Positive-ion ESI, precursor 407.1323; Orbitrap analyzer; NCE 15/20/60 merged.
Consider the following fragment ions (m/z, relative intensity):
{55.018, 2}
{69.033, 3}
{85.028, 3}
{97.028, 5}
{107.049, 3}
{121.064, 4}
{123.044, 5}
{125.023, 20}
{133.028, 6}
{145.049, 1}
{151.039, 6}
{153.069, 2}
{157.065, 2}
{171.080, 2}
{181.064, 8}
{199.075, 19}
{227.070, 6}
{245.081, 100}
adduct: [M+H]+
precursor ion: C20H23O9+
formula: C20H22O9
smiles: OCC1OC(Oc2c(O)cc(O)cc2C=Cc2ccc(O)cc2)C(O)C(O)C1O
